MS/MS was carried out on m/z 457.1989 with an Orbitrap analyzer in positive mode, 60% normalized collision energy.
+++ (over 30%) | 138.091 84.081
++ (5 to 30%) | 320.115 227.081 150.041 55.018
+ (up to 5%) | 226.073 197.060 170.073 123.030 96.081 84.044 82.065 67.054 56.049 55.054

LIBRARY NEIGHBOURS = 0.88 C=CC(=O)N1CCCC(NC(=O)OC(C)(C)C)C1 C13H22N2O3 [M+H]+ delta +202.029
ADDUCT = [M+H]+
CANDIDATE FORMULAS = C22H33O8P (+0.7 ppm), C17H26ClFN10O2 (+0.8 ppm), C25H24N6O3 (+1.4 ppm), C15H31F3N2O10 (-3.2 ppm); 104 CHNOPSFCl formulas within 5 ppm
FORMULA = C25H24N6O3
FRAGMENTS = 320.115 C17H14N5O2+; 138.091 C8H12NO+; 84.081 C5H10N+
SMILES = C=CC(=O)N1CCCC(n2c(=O)n(-c3ccc(Oc4ccccc4)cc3)c3c(N)ncnc32)C1
